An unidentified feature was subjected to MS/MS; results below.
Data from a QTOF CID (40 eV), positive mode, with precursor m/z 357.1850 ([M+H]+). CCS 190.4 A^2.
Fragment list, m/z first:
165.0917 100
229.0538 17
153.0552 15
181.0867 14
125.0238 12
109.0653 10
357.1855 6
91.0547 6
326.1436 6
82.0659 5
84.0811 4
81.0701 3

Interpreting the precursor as [M+H]+ gives M = 357.1850 - 1.0073, i.e. 356.1777 Da.
Mass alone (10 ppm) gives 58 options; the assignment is C17H28N2O4S, error +2.1 ppm, RDBE 5.
Consistent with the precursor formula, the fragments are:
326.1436 C16H24NO4S+, loss of methylamine (CH5N)
229.0538 C10H13O4S+, loss of C7H16N2
165.0917 C10H13O2+, loss of C7H16N2O2S
109.0653 C7H9O+, loss of C10H20N2O3S
91.0547 C7H7+, loss of C10H22N2O4S
84.0811 C5H10N+, loss of C12H19NO4S; tetrahydropyridinium (piperidine type)
82.0659 C5H8N+, loss of C12H21NO4S
81.0701 C6H9+, loss of C11H20N2O4S
The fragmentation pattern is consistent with CCOc1ccc(S(=O)(=O)N2CCCC(CNC)C2)cc1OCC, formula C17H28N2O4S.
